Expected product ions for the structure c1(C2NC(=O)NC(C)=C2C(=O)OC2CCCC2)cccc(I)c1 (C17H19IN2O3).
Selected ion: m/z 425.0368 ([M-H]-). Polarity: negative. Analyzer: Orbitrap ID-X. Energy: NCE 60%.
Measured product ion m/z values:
41.9980:64 (CNO-)
109.0402:49 (C5H5N2O-)
126.9044:100 (I-)
153.0298:45 (C6H5N2O3-)
221.0921:46 (C11H13N2O3-)
